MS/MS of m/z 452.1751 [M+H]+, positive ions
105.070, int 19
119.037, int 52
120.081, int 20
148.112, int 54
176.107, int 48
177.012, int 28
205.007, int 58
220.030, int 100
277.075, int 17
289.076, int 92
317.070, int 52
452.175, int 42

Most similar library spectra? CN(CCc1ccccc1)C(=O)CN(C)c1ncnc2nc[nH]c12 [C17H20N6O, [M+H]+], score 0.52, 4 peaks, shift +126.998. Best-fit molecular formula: C23H25N5O3S. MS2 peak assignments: 317.070 C14H13N4O3S+, 289.076 C13H13N4O2S+, 176.107 C11H14NO+, 148.112 C10H14N+, 120.081 C8H10N+. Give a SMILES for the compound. c1c(C)cccc1N(CC)C(=O)CSc1nc2cc(OC)c(OC)cc2c2nc(C)nn12. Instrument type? Orbitrap ID-X, MSn scans merged into one pseudo-MS2. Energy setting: NCE 20/40/45/60 merged.
